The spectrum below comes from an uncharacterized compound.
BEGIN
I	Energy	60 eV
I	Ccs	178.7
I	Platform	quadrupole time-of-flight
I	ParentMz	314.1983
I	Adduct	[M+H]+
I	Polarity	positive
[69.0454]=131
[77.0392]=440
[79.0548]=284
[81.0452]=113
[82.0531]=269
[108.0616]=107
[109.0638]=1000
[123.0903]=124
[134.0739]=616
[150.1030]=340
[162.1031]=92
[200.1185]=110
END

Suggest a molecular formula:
C17H23N5O
SMILES:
OC1CC(Cn2cccn2)CC1Nc1cc(CC2CC2)ncn1
Library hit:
rac-(1R,2R)-2-{[6-(cyclopropylmethyl)pyrimidin-4-yl]amino}-4-[(1H-pyrazol-1-yl)methyl]cyclopentan-1-ol
